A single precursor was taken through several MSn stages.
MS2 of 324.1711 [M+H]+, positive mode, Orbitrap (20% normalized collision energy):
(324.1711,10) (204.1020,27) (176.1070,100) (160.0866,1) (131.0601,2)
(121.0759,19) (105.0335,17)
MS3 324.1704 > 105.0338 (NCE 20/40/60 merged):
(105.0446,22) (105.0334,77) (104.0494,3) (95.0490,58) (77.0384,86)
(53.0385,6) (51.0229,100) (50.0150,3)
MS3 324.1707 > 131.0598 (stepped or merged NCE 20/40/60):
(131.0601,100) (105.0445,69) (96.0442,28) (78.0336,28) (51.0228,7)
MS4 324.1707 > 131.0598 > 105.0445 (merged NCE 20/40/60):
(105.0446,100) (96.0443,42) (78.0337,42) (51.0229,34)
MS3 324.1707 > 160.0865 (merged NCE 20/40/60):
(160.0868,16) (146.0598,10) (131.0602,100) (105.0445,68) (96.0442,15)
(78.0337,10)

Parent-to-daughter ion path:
C19H22N3O2+ -(C12H17N3O)-> C7H5O+
C19H22N3O2+ -(C11H15NO2)-> C8H7N2+ -(C2H2)-> C6H5N2+
C19H22N3O2+ -(C10H12O2)-> C9H10N3+
FORMULA	C19H21N3O2
SMILES	c1ccc(C(=O)NC(C(=O)NN=Cc2ccccc2)C(C)C)cc1
